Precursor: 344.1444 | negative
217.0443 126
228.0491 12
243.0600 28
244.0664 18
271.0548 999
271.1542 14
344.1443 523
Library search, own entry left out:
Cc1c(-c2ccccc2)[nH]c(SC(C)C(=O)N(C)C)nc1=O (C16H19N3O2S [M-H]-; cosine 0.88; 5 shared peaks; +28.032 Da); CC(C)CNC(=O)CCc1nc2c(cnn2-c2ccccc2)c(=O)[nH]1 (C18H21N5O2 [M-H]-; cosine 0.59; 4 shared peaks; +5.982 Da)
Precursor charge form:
[M-H]-
MONOISOTOPIC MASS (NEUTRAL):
345.1511
What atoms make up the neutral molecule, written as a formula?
C18H23N3O2S
Determine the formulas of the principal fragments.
271.0548 C14H11N2O2S-, 217.0443 C11H9N2OS-
DBE:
9
Output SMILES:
Cc1c(-c2ccccc2)[nH]c(SC(C)C(=O)N(C)C(C)C)nc1=O
Molecule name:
N-methyl-2-[(5-methyl-4-oxo-6-phenyl-1,4-dihydropyrimidin-2-yl)sulfanyl]-N-(propan-2-yl)propanamide
Which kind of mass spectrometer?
Bruker timsTOF Pro 2
Which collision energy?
20 eV
Collision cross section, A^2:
189.4
